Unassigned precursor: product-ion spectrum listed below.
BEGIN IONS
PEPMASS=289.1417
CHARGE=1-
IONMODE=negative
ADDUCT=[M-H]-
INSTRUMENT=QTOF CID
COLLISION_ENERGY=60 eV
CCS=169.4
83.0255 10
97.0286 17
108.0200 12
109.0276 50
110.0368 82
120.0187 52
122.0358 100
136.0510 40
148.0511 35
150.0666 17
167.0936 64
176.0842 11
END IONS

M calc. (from [M-H]-): 289.1417 + 1.0073 = 290.1490 Da
Candidate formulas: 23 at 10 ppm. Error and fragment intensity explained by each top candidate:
C13H18N6O2 -0.5 ppm, 100%
C15H21F3O2 -1.3 ppm, 85%
C8H19ClN10 +2.4 ppm, 87%
C10H19FN6O3 -4.4 ppm, 82%
The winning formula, C13H18N6O2, shows a -0.5 ppm deviation and RDBE 8.
With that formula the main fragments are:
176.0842 C9H10N3O-, loss of C4H7N3O
167.0936 C7H11N4O-, loss of C6H6N2O
150.0666 C7H8N3O-, loss of C6H9N3O
148.0511 C7H6N3O-, loss of C6H11N3O
136.0510 C6H6N3O-, loss of C7H11N3O
122.0358 C5H4N3O-, loss of C8H13N3O
120.0187 C5H2N3O-, loss of C8H15N3O
110.0368 C4H4N3O-, loss of C9H13N3O
108.0200 C4H2N3O-, loss of C9H15N3O
Portions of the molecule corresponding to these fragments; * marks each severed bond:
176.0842 *Oc1cc(N2CCCC(*)C2)ncn1
167.0936 *N1CCCC(c2nc(=O)[nH][nH]2)C1
136.0510 *N(*)c1cc(OCC)ncn1
The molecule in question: 5-[1-(6-ethoxypyrimidin-4-yl)piperidin-3-yl]-2,3-dihydro-1H-1,2,4-triazol-3-one (C13H18N6O2), SMILES C1CC(c2nc(=O)[nH][nH]2)CN(c2cc(OCC)ncn2)C1.
